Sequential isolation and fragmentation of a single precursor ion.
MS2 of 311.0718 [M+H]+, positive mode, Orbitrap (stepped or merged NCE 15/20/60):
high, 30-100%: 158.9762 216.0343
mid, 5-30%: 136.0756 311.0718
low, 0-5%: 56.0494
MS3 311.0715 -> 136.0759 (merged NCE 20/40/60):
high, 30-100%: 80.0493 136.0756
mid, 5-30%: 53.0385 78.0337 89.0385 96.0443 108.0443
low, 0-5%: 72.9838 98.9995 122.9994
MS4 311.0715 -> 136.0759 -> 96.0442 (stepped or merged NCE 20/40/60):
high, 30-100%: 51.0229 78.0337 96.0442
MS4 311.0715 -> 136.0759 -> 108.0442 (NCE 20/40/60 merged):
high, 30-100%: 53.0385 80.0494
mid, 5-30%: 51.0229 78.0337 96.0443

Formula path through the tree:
C15H17Cl2N2O+ -(C7H7Cl2N)-> C8H10NO+ -(C3H4)-> C5H6NO+
C15H17Cl2N2O+ -(C7H7Cl2N)-> C8H10NO+ -(C2H4)-> C6H6NO+
Q: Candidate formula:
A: C15H16Cl2N2O
Q: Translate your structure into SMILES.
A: Clc1cccc(CNCCCOc2ccccn2)c1Cl
Q: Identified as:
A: N-(2,3-dichlorobenzyl)-3-(pyridin-2-yloxy)propan-1-amine
